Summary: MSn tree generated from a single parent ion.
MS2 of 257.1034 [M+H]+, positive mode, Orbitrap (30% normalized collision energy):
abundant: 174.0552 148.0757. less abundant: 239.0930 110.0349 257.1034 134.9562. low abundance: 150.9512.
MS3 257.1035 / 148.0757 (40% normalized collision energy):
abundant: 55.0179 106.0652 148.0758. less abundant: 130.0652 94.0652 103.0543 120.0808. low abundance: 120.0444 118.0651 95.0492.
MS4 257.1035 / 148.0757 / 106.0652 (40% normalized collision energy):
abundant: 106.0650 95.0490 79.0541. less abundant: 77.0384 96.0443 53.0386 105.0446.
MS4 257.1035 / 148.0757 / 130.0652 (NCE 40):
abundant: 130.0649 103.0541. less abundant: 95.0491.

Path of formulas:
C13H13N4O2+, minus C4H3N3O gives C9H10NO+, minus C2H2O gives C7H8N+
C13H13N4O2+, minus C4H3N3O gives C9H10NO+, minus H2O gives C9H8N+
1. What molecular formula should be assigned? C13H12N4O2
2. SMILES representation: O=C1CCc2cc(C(=O)Nc3ccn[nH]3)ccc2N1
